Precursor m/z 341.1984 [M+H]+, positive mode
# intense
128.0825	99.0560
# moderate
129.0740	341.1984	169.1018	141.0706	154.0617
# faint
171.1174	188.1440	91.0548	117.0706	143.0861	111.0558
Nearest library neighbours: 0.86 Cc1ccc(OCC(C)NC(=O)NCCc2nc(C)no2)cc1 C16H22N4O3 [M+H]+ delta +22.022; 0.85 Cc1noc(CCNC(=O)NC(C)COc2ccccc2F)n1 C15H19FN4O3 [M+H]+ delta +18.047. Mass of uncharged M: 340.1899. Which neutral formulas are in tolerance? C19H24N4O2 (+3.5 ppm), C9H22F2N10O2 (+4.7 ppm), C17H34Cl2O2 (-7.2 ppm); 36 CHNOPSFCl formulas within 10 ppm. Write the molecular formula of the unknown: C19H24N4O2. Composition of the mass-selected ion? C19H25N4O2+. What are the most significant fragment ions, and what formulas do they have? 169.1018 C13H13+, 154.0617 C6H8N3O2+, 141.0706 C11H9+, 128.0825 C5H10N3O+, 99.0560 C4H7N2O+. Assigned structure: Cc1noc(CCNC(=O)NC2C3CCC2Cc2ccccc2C3)n1. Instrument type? Bruker timsTOF Pro 2. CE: stepped 20/40/60 eV. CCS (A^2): 187.4.
